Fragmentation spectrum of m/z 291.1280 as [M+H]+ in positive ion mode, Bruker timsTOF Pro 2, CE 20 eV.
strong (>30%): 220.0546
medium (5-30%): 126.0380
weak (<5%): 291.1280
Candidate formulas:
C14H18N4OS (+2.0 ppm), C10H18N4O6 (-6.6 ppm), C15H19N2O2P (+8.0 ppm), C16H16F2N2O (-8.1 ppm), C6H17ClF2N8O (+8.7 ppm); 29 CHNOPSFCl formulas within 10 ppm
What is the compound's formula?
C14H18N4OS
Q: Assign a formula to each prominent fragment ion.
220.0546 C10H10N3OS+, 126.0380 C6H8NS+
Top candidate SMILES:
C(=O)(NCC(c1cccs1)N1CCCC1)c1ncc[nH]1
Compound:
N-[2-(pyrrolidin-1-yl)-2-(thiophen-2-yl)ethyl]-1H-imidazole-2-carboxamide
